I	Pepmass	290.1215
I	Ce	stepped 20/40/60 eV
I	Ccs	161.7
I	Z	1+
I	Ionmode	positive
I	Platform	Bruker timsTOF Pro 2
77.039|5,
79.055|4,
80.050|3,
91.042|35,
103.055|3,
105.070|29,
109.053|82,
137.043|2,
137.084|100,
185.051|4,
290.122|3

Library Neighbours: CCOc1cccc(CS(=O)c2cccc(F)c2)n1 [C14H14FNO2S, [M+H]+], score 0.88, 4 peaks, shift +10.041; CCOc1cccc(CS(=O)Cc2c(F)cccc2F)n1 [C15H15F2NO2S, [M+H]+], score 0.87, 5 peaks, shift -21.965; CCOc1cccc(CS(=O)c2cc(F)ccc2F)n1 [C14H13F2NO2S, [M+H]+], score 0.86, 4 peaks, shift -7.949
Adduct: [M+H]+
Candidate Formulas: C16H19NO2S (+2.0 ppm), C13H18ClF2N3 (-5.2 ppm), C9H22ClFN3O2P (+6.9 ppm), C9H16FN7OS (+7.3 ppm); 27 CHNOPSFCl formulas within 10 ppm
Formula: C16H19NO2S
Fragments: 137.084 C8H11NO+, 109.053 C6H7NO+, 91.042 C6H5N+
Smiles: c1ccc(OCC)nc1CS(=O)Cc1ccccc1C
